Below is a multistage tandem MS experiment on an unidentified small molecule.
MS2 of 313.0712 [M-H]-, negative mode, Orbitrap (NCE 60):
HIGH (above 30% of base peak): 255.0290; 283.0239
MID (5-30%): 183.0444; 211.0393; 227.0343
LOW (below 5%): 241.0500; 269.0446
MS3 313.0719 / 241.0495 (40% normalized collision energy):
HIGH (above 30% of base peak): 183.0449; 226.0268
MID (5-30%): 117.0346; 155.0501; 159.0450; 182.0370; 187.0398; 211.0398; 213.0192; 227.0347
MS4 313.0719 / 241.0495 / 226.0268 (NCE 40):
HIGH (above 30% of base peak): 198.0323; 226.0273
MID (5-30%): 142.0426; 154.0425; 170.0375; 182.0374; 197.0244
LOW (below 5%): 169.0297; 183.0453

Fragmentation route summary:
C17H13O6-, minus C3H4O2 gives C14H9O4-, minus CH3 gives C13H6O4-
Anyone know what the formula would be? C17H14O6
Compound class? Phenylpropanoids and polyketides > Flavonoids
What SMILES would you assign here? c1c(O)cc2oc(-c3ccc(OC)cc3)c(OC)c(=O)c2c1O
Annotated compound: Ermanin
